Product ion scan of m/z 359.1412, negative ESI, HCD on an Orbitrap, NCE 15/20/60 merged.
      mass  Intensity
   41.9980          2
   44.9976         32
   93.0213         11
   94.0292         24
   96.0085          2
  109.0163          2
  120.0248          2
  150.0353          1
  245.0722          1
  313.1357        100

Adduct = [M+HCOO]-
Formula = C18H19FN2O2
Neutral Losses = CH2O2 (formic acid from the adduct) to 313.1357
Diagnostic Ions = 41.9980 = cyanate
Smiles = O=C(NCc1ccc(F)cc1)c1ccnc(OC2CCCC2)c1
